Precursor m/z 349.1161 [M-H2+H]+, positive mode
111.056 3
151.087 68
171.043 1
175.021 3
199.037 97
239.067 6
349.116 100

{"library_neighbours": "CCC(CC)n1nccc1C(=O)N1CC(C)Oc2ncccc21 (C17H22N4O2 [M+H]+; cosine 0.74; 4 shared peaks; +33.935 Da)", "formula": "C18H17F3N2O2", "fragments": "199.037 C10H6F3O+", "smiles": "CC1CN(C(=O)CCc2ccccc2C(F)(F)F)c2cccnc2O1", "instrument": "Bruker timsTOF Pro 2", "collision_energy": "20 eV", "ccs": "179.0"}
